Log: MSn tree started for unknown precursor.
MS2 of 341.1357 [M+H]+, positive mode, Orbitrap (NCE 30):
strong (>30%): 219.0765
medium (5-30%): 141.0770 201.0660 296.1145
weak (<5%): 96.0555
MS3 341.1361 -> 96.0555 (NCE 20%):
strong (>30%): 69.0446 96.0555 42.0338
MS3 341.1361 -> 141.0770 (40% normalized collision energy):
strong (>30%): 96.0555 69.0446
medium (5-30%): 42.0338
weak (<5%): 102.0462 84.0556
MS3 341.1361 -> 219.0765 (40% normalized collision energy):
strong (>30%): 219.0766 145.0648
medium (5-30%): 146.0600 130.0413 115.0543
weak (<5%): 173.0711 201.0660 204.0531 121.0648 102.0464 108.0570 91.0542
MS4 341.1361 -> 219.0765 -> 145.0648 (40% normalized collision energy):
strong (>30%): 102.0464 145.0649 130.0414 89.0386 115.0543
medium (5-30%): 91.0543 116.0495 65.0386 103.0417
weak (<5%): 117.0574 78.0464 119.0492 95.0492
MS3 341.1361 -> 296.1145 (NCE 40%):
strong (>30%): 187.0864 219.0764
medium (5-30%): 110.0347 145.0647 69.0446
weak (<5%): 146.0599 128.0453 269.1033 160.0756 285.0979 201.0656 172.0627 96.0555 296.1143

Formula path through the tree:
C16H17N6O3+ -(C12H11N3O3)-> C4H6N3+
C16H17N6O3+ -(C11H8N2O2)-> C5H9N4O+
C16H17N6O3+ -(CH3NO)-> C15H14N5O2+
Elemental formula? C16H16N6O3
Structure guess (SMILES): COc1cccc(-c2cc(C(=O)Nc3cnn(CC(N)=O)c3)[nH]n2)c1
